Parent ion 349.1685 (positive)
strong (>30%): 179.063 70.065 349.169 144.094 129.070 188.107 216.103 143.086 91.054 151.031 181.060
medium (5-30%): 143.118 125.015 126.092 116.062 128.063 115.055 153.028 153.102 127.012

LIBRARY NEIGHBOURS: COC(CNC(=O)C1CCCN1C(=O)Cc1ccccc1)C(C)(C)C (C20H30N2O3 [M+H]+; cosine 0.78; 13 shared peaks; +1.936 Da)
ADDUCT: [M+H]+
CANDIDATE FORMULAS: C19H25ClN2O2 (+2.2 ppm), C9H26ClFN8OS (-3.0 ppm), C12H27F2N2O5P (-3.9 ppm); 59 CHNOPSFCl formulas within 10 ppm
FORMULA: C19H25ClN2O2
FRAGMENTS: 188.107 C12H14NO+, 179.063 C11H12Cl+, 144.094 C11H12+, 129.070 C10H9+, 70.065 C4H8N+
DIAGNOSTIC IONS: 125.015 = chlorobenzyl
RDBE: 8
SMILES: CC1CC(C(=O)NCC2CCN(C)C(=O)C2)(c2cccc(Cl)c2)C1
INSTRUMENT: Bruker timsTOF Pro 2
COLLISION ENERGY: 20/40/60 eV combined
CCS: 185.6
